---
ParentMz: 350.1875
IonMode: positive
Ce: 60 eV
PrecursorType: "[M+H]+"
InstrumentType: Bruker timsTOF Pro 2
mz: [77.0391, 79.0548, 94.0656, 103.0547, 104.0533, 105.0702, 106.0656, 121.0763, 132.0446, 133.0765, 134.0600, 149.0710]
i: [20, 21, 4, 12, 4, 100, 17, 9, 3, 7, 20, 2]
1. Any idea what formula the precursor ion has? C21H24N3O2+
2. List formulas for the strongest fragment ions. 134.0600 C8H8NO+, 133.0765 C8H9N2+, 132.0446 C8H6NO+, 106.0656 C7H8N+, 105.0702 C8H9+, 103.0547 C8H7+, 79.0548 C6H7+, 77.0391 C6H5+
3. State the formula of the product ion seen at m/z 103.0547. C8H7+
4. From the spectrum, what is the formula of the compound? C21H23N3O2
5. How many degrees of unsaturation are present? 12
6. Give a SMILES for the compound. Cc1ccc(CC(=O)Nc2c(C)cccc2-c2nc(C(C)C)no2)cc1
7. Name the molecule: N-{2-methyl-6-[3-(propan-2-yl)-1,2,4-oxadiazol-5-yl]phenyl}-2-(4-methylphenyl)acetamide
